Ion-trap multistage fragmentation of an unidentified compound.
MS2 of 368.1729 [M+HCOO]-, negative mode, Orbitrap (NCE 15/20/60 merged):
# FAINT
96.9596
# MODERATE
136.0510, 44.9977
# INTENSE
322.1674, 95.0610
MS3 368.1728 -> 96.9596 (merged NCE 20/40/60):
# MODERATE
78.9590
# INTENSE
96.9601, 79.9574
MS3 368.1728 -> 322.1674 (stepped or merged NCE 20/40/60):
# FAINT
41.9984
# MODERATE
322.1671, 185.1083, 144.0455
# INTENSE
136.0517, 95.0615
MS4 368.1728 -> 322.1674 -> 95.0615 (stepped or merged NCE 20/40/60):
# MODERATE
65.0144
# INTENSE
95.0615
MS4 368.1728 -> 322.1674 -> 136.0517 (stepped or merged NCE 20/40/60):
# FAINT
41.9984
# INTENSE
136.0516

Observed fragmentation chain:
C19H22N5O3- -(CH2O2)-> C18H20N5O- -(C13H13N3O)-> C5H7N2-
C19H22N5O3- -(CH2O2)-> C18H20N5O- -(C12H14N2)-> C6H6N3O-
Which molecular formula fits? C18H21N5O
Q: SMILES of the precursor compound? Cc1cc(C)n(Cc2cccc(C(=O)Nc3c(C)n[nH]c3C)c2)n1
